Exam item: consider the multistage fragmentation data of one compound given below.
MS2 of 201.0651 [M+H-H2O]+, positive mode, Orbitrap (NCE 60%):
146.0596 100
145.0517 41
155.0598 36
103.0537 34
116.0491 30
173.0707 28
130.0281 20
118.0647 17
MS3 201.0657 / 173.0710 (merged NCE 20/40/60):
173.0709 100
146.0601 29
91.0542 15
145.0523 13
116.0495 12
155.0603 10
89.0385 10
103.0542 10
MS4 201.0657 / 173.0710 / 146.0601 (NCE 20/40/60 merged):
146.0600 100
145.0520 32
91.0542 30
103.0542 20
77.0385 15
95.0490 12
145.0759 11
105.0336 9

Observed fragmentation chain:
C11H9N2O2+, minus CO gives C10H9N2O+, minus CHN gives C9H8NO+
1. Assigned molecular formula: C11H10N2O3
2. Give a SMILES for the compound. Cc1nn(CC(=O)O)c(=O)c2ccccc12
